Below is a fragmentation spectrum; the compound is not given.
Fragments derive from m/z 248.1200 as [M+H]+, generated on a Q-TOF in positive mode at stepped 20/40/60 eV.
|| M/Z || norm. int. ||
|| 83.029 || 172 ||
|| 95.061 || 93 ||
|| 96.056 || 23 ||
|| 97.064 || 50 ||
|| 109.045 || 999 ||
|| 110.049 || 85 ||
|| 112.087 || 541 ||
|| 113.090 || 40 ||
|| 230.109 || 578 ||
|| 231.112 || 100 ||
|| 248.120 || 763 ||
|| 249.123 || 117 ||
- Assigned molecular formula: C13H14FN3O
- Putative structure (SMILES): Cc1n[nH]c(NC(=O)Cc2cccc(F)c2)c1C
